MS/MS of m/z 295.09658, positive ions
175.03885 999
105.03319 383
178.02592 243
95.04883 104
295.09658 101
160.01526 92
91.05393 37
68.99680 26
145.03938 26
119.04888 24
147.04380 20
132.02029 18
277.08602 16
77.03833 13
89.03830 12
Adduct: [M+H]+
Candidate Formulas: C18H14O4 (+0.3 ppm), C8H12F2N6O4 (+1.7 ppm), C9H8F2N10 (-2.9 ppm), C7H17ClF2N4O4 (-4.5 ppm), C13H14F4O3 (+4.7 ppm); 23 CHNOPSFCl formulas within 5 ppm
Formula: C18H14O4
Precursor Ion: C18H15O4+
Diagnostic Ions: 105.03319 = benzoyl
Np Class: Shikimates and Phenylpropanoids; Flavonoids; Chalcones
Name: Pongamol
Smiles: COc1c(C(=O)CC(=O)c2ccccc2)ccc2occc12
Reported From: Pongamia pinnata, Tephrosia purpurea, Tephrosia falciformis, among others
Instrument: Orbitrap ID-X
Collision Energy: merged NCE 20/30/60
